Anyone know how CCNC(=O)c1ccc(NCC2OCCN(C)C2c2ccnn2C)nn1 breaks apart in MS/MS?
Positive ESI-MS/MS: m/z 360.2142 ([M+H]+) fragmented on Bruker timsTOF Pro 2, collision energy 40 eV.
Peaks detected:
# big peaks [> 30 %]
125.0713 179.0932
# mid-size peaks [5–30 %]
86.0601 112.0760 285.1461
# small peaks [≤ 5 %]
182.1286
Ion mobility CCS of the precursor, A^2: 191.2
